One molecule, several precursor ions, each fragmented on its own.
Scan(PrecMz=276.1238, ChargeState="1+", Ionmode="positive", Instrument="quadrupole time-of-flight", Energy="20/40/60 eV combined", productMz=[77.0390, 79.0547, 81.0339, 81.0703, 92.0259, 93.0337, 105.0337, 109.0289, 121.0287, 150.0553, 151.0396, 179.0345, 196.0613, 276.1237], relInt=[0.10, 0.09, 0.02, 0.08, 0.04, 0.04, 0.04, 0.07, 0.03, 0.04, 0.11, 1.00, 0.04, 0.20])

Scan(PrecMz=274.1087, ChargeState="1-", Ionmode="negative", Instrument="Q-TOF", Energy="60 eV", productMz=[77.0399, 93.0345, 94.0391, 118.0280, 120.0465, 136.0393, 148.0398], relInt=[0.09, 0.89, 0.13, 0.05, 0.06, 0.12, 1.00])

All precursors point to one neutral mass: 275.1165 from 276.1238 as [M+H]+, 275.1160 from 274.1087 as [M-H]-.
- Elemental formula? C15H17NO4
- Major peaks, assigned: from the [M+H]+ precursor, 179.0345 C9H7O4+, 151.0396 C8H7O3+, 81.0703 C6H9+, 79.0547 C6H7+, 77.0390 C6H5+
- Annotated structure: O=C(O)COc1cccc(C(=O)NCC2CC=CC2)c1
